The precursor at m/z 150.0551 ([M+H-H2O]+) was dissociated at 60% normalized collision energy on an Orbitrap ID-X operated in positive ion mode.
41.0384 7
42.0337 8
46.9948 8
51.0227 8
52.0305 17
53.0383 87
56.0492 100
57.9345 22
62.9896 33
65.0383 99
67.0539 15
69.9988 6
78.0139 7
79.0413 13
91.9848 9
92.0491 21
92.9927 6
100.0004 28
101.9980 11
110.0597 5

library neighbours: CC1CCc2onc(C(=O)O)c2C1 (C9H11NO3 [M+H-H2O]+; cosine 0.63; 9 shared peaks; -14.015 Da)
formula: C8H9NO3
fragments: 110.0597 C6H8NO+, 92.0491 C6H6N+, 79.0413 C5H5N+
smiles: Cc1ccc(C(=O)O)c(=O)n1C
